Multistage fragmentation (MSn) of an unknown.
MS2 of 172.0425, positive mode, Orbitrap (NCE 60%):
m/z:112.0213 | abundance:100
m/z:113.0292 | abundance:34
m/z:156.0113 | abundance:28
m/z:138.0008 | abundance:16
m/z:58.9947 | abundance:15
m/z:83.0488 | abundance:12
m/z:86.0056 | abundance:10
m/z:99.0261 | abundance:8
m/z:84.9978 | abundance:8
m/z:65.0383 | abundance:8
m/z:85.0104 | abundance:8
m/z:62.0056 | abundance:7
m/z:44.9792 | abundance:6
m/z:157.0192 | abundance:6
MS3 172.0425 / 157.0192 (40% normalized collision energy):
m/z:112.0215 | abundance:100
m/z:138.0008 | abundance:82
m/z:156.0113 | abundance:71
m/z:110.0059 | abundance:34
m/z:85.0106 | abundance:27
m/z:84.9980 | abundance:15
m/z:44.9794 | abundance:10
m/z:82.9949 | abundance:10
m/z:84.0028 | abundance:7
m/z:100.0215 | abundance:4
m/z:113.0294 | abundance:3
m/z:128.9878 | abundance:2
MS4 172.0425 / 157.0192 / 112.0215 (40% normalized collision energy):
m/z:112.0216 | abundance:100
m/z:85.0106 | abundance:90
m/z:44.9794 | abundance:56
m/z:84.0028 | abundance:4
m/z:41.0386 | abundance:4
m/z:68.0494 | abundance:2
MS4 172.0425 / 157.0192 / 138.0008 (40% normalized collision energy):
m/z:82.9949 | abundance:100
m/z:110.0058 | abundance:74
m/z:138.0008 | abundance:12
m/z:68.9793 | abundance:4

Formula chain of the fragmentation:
C7H10NO2S+, minus CH3 gives C6H7NO2S+, minus CHO2 gives C5H6NS+
C7H10NO2S+, minus CH3 gives C6H7NO2S+, minus H3O gives C6H4NOS+
Which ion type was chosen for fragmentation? [M+H]+
Suggest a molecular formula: C7H9NO2S
Proposed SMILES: OC(=O)c1scnc1C(C)C
